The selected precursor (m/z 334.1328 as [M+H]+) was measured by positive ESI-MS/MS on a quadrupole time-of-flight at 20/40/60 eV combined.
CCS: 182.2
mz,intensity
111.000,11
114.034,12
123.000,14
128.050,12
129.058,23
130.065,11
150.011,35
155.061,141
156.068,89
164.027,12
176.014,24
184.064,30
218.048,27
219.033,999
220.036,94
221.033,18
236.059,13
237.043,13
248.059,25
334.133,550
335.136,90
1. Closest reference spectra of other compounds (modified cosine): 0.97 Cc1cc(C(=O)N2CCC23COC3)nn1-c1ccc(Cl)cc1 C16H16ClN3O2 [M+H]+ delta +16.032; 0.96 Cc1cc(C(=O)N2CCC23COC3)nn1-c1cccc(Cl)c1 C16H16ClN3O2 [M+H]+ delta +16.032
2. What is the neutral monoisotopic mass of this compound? 333.1244
3. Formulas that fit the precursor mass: C9H18F3N5O5 (-1.4 ppm), C17H20ClN3O2 (+3.4 ppm), C18H15N5O2 (+8.9 ppm), C10H25ClFN5S2 (+9.4 ppm); 55 CHNOPSFCl formulas within 10 ppm
4. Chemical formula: C17H20ClN3O2
5. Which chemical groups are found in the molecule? amide; benzene ring; pyrazole; aryl chloride
6. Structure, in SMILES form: Cc1cc(C(=O)NCC2(C)CCOC2)nn1-c1cccc(Cl)c1
